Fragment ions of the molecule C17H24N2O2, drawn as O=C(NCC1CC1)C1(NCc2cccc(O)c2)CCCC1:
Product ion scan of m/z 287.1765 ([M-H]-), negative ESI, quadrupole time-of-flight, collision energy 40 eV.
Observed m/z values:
#mass/charge  Int.  Ion
93.0338  7  C6H5O-
106.0437  5  C7H6O-
112.0782  4  C6H10NO-
120.0460  100  C7H6NO-
122.0613  20  C7H8NO-
164.1075  26  C10H14NO-
166.1241  26  C10H16NO-
181.1356  10  C10H17N2O-
